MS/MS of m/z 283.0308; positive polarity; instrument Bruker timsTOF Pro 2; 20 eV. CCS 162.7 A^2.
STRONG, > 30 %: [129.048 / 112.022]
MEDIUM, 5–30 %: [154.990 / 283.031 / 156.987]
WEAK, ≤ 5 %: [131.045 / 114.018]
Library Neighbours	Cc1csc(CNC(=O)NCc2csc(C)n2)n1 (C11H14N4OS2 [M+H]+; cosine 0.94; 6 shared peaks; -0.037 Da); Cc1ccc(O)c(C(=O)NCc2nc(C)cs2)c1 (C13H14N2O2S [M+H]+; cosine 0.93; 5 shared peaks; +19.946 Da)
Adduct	[M+H]+
Neutral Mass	282.0230
Formula	C12H11ClN2O2S
Smiles	Cc1csc(CNC(=O)c2cc(Cl)ccc2O)n1
